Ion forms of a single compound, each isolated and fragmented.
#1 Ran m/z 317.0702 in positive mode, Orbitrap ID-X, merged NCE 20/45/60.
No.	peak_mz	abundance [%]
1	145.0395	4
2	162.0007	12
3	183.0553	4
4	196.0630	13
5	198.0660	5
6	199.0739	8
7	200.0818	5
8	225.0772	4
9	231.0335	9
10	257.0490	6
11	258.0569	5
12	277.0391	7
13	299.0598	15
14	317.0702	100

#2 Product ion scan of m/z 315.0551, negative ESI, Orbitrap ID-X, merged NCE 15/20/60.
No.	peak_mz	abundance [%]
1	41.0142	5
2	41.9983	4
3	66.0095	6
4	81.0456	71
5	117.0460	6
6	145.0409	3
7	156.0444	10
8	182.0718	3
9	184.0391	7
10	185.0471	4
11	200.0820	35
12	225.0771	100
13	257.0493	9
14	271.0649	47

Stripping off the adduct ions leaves 316.0629 from 317.0702 as [M+H]+; 316.0624 from 315.0551 as [M-H]-.
1. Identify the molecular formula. C14H12N4O3S
2. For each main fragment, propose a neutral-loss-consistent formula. from the [M+H]+ precursor, 299.0598 C14H11N4O2S+, 277.0391 C11H9N4O3S+, 257.0490 C12H9N4OS+, 231.0335 C10H7N4OS+, 225.0772 C12H9N4O+
3. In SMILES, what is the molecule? C=CCn1c(=O)c2ccccc2n2c(SCC(=O)O)nnc12
